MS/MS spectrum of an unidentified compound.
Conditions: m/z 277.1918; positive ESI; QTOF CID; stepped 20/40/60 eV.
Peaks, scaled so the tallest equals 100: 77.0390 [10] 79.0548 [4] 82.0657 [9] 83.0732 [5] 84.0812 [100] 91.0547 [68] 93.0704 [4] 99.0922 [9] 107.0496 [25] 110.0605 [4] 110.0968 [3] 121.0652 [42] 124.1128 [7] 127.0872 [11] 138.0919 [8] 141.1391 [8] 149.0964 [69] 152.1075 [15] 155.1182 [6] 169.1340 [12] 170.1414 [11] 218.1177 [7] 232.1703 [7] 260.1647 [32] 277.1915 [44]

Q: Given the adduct [M+H]+, what is the neutral mass? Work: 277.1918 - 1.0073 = 276.1845 Da.
8 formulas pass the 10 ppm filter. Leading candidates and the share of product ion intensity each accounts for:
C13H25FN2O3 -1.4 ppm, 38%
C16H24N2O2 +2.7 ppm, 100%
C11H25ClN6 +5.8 ppm, 38%
C9H21FN8O +8.3 ppm, 60%
Taking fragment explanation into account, C16H24N2O2 ranks highest (+2.7 ppm; RDBE 6).
Explained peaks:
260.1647 C16H22NO2+, loss of ammonia (H3N)
152.1075 C9H14NO+, loss of C7H11NO
149.0964 C10H13O+, loss of C6H12N2O
121.0652 C8H9O+, loss of C8H16N2O
107.0496 C7H7O+, loss of C9H18N2O
91.0547 C7H7+, loss of C9H18N2O2
84.0812 C5H10N+, loss of C11H15NO2; tetrahydropyridinium (piperidine type)
Assign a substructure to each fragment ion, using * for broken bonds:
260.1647 *C1CCCN(C(=O)C(CC)Oc2ccccc2C)C1
152.1075 *C1CCCN(C(=O)C(*)CC)C1
149.0964 *C(CC)Oc1ccccc1C
121.0652 *C(*)Oc1ccccc1C
Verdict: CCC(Oc1ccccc1C)C(=O)N1CCCC(N)C1 (formula C16H24N2O2).
